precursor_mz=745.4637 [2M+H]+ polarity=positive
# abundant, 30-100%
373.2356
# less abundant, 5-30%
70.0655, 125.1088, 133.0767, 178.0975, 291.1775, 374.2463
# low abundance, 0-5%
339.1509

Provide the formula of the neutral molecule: C19H28N6O2
Assign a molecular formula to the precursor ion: C38H57N12O4+
For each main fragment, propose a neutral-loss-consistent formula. 373.2356 C19H29N6O2+; 178.0975 C9H12N3O+; 70.0655 C4H8N+
Which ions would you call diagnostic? 70.0655 = pyrrolinium (proline/pyrrolidine immonium)
Proposed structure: c1(C(C)NC(=O)N2CCCC2c2cnn(C)c2)nc(C2CCCCC2)no1
Compound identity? N-[1-(3-cyclohexyl-1,2,4-oxadiazol-5-yl)ethyl]-2-(1-methyl-1H-pyrazol-4-yl)pyrrolidine-1-carboxamide
Which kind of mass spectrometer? Bruker timsTOF Pro 2
CE: stepped 20/40/60 eV
Collision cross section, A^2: 261.2
